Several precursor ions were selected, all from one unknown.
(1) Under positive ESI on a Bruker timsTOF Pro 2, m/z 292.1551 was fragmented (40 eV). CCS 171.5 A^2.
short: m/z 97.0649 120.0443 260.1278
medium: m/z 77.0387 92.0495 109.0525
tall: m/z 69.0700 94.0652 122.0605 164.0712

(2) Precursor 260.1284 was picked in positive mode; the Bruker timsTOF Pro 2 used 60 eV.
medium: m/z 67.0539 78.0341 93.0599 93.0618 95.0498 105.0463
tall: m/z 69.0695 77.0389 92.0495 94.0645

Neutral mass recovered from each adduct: 291.1478 from 292.1551 as [M+H]+; 291.1473 from 260.1284 as [M+H-CH3OH]+.
Question: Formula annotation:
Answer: C16H21NO4
Question: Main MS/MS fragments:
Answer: from the [M+H-CH3OH]+ precursor, 94.0645 C6H8N+; 92.0495 C6H6N+; 77.0389 C6H5+; 69.0695 C5H9+; 67.0539 C5H7+
Question: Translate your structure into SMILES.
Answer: COC(=O)CCOc1ccc(NC(=O)C2CCCC2)cc1
Question: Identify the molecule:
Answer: methyl 3-(4-cyclopentaneamidophenoxy)propanoate
